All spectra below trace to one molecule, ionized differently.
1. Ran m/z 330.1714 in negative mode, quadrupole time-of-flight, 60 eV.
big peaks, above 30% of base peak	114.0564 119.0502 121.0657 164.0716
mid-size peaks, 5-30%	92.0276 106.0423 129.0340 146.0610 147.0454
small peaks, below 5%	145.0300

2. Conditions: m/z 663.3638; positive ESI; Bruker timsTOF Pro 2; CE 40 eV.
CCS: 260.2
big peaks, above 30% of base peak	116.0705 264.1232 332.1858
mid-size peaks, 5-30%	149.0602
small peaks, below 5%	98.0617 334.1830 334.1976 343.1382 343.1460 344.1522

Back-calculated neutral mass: 331.1787 from 330.1714 as [M-H]-, 331.1783 from 663.3638 as [2M+H]+.
- Based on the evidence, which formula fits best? C19H25NO4
- Assign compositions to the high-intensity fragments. from the [2M+H]+ precursor, 332.1858 C19H26NO4+; 264.1232 C14H18NO4+; 149.0602 C9H9O2+; 116.0705 C5H10NO2+
- Putative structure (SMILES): N1(C(=O)CCc2cccc(OC3CCCC3)c2)CCC(C(=O)O)C1
